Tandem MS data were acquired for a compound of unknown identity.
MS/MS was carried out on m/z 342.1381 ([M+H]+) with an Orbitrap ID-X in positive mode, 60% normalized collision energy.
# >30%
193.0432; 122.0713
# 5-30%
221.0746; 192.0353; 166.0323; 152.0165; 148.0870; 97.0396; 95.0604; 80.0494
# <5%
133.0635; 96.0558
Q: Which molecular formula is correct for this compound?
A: C17H19N5OS
Q: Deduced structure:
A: CCOc1ccc2nc(N3CCN(c4ncccn4)CC3)sc2c1
